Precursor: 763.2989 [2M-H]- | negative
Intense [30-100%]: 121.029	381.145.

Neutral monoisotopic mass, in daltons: 382.1529. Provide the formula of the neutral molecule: C21H22N2O5. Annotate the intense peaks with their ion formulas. 381.145 C21H21N2O5-; 121.029 C7H5O2-. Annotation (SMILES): COc1ccccc1N1CC(C(=O)N2CCOc3cc(O)ccc3C2)CC1=O. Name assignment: 4-(8-hydroxy-2,3,4,5-tetrahydro-1,4-benzoxazepine-4-carbonyl)-1-(2-methoxyphenyl)pyrrolidin-2-one. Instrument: Bruker timsTOF Pro 2. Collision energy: stepped 20/40/60 eV. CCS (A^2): 267.4.
